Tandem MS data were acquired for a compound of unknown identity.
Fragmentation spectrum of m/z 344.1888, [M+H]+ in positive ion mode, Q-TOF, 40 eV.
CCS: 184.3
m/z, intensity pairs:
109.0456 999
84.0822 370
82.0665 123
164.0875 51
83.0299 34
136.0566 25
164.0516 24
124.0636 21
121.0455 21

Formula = C18H22FN5O
Smiles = O=C(c1cn(C2CCNCC2)nn1)N(Cc1ccccc1F)C1CC1
